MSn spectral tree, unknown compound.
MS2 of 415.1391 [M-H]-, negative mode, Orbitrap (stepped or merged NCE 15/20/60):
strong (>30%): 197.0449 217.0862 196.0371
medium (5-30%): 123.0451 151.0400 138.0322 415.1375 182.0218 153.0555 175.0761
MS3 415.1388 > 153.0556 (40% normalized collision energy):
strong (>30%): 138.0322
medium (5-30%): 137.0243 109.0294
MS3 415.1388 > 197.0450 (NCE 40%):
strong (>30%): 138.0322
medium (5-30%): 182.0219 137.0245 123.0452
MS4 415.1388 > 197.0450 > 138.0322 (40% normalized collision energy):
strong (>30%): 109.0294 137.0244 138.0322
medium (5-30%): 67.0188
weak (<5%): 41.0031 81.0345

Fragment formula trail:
C22H23O8- -(C14H14O5)-> C8H9O3-
C22H23O8- -(C13H14O3)-> C9H9O5- -(C2H3O2)-> C7H6O3-
{"formula": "C22H24O8", "class": "Organoheterocyclic compounds > Azaphilones", "smiles": "c1c(O)c(C(=O)OC2CC3=C(COC(C=CC)=C3)C(=O)C2(C)O)c(C)c(O)c1OC"}
